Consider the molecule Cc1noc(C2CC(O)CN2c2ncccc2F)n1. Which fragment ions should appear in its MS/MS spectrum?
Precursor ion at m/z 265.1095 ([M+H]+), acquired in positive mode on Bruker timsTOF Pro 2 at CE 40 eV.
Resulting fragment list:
abundant, > 30 %	163.067
less abundant, 5–30 %	181.078 153.083 125.052 136.056
low abundance, ≤ 5 %	137.053 143.061 96.025 135.048
